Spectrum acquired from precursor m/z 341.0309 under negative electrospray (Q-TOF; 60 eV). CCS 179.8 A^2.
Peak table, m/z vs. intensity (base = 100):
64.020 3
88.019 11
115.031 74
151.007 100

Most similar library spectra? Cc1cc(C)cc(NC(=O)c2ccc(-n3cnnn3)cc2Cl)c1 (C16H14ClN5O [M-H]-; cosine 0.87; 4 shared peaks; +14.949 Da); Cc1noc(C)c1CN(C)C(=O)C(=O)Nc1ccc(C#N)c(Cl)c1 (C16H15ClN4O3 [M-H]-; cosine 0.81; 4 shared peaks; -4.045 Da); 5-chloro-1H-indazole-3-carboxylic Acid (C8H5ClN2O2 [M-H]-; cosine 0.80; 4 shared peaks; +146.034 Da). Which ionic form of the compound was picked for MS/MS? [M-H]-. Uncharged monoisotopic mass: 342.0376. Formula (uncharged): C13H15ClN4OS2. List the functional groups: amide; aniline nitrogen; thioether; benzene ring; aryl chloride. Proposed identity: 2-({5-[(2-chlorophenyl)amino]-1,3,4-thiadiazol-2-yl}sulfanyl)-N-(propan-2-yl)acetamide. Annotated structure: CC(C)NC(=O)CSc1nnc(Nc2ccccc2Cl)s1.
